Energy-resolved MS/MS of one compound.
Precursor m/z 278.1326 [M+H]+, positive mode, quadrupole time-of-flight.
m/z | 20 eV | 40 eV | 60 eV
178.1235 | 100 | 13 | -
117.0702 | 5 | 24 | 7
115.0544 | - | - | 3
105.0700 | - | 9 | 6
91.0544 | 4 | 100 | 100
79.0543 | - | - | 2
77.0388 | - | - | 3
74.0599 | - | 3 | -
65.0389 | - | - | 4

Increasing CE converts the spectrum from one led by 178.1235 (C11H16NO+) to one led by 91.0544 (C7H7+).
{"formula": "C14H19N3OS", "name": "2-{methyl[(5-methyl-1,3,4-thiadiazol-2-yl)methyl]amino}-3-phenylpropan-1-ol", "smiles": "Cc1nnc(CN(C)C(CO)Cc2ccccc2)s1"}
